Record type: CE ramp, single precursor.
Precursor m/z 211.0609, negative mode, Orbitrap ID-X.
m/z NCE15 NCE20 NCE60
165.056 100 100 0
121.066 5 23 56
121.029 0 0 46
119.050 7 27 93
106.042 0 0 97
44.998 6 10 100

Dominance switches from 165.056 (C9H9O3-) to 44.998 (CHO2-) across the collision energy range.
Ionized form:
[M+HCOO]-
Exercise: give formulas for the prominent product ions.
165.056 C9H9O3-; 121.066 C8H9O-; 119.050 C8H7O-; 106.042 C7H6O-; 44.998 CHO2-
Anyone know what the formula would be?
C9H10O3
Which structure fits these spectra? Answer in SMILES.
O=C(O)CCc1cccc(O)c1
